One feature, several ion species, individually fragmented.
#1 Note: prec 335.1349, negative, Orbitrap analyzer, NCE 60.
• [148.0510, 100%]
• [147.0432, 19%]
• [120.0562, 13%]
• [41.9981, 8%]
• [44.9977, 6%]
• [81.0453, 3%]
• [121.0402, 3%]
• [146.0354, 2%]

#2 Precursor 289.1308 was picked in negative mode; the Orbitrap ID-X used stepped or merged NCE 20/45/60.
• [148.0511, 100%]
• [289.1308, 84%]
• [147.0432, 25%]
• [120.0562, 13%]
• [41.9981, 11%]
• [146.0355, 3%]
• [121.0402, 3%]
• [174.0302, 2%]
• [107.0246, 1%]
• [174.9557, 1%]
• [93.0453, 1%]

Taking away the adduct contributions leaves 290.1367 from 335.1349 as [M+HCOO]-, 290.1381 from 289.1308 as [M-H]-.
Formula:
C14H18N4O3
Top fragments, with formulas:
from the [M-H]- precursor, 148.0511 C7H6N3O-; 147.0432 C7H5N3O-; 120.0562 C6H6N3-; 41.9981 CNO-
Suggested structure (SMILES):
C(=O)(CN1CCCC1CO)Nc1ccc2[nH]c(=O)[nH]c2c1
